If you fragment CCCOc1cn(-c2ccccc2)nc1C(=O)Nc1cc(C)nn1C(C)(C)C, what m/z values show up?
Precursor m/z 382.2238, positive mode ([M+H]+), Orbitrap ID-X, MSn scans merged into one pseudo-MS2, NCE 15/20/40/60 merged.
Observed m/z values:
51.0229=23 / 53.0386=6 / 70.0651=9 / 77.0385=24 /
80.0494=11 / 95.0491=31 / 104.0494=45 / 105.0447=5 /
156.0807=6 / 159.0552=12 / 187.0502=51 / 201.1022=85 /
205.0607=16 / 211.0866=15 / 229.0972=100 / 326.1609=56
